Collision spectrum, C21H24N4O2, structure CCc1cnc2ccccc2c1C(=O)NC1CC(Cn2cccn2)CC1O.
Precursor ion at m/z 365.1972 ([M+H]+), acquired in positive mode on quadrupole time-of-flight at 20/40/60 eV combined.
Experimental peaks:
<peaks>
77.039(31)
79.055(46)
128.055(118)
129.069(93)
154.066(85)
155.073(65)
156.081(544)
158.093(26)
184.077(724)
201.103(60)
347.188(149)
365.199(1000)
</peaks>
